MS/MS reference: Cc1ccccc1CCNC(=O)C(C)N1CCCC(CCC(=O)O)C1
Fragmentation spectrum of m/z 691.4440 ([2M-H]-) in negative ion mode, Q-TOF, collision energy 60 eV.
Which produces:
Tall (30-100%): 345.2196 [C20H29N2O3-]
Medium (5-30%): 182.1185 [C10H16NO2-], 227.1411 [C11H19N2O3-]
Short (0-5%): 105.0714 [C8H9-], 301.2301 [C19H29N2O-]
Ion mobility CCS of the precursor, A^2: 264.1
